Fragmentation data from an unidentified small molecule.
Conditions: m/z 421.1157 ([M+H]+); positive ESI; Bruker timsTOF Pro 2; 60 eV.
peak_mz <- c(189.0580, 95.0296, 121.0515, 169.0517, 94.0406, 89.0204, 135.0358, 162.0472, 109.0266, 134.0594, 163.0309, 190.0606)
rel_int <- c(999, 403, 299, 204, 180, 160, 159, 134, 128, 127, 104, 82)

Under [M+H]+, neutral M equals 421.1157 - 1.0073 = 420.1084 Da.
10 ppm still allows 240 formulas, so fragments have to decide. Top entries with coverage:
C24H15F3N2O2 -0.3 ppm, 100%
C15H17F4N6O2P -0.6 ppm, 100%
C14H13F5N8O2 +0.6 ppm, 100%
C18H17FN4O7 +0.7 ppm, 100%
C17H12F4N8O +3.3 ppm, 100%
Peak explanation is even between C17H12F4N8O and C24H15F3N2O2. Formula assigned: C17H12F4N8O (+3.3 ppm, RDBE 14).
So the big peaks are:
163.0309 C8H4FN2O+, loss of C9H9F3N6
135.0358 C7H4FN2+, loss of C10H9F3N6O
109.0266 C4H4F3+, loss of C13H9FN8O
95.0296 C6H4F+, loss of C11H9F3N8O
89.0204 C4H3F2+, loss of C13H10F2N8O
Each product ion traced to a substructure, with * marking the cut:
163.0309 *c1nc(-c2cccc(F)c2)no1
95.0296 *c1cccc(F)c1
The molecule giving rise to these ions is Fc1cccc(-c2noc(C3(C(F)(F)F)CCN(c4nccn5nnnc45)C3)n2)c1 (C17H12F4N8O).
